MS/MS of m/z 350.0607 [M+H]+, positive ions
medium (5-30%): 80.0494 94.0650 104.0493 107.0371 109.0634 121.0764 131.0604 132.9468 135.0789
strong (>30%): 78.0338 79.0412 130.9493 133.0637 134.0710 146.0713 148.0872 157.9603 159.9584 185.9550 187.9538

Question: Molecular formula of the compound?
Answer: C14H16BrN5O
Question: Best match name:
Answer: 6-[1-(4-bromo-1-methyl-1H-pyrrole-2-carbonyl)pyrrolidin-2-yl]pyridazin-3-amine
Question: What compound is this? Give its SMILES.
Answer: C1CC(c2ccc(N)nn2)N(C(=O)c2cc(Br)cn2C)C1
Question: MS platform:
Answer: Bruker timsTOF Pro 2
Question: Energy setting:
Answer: 60 eV
Question: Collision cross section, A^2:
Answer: 173.9
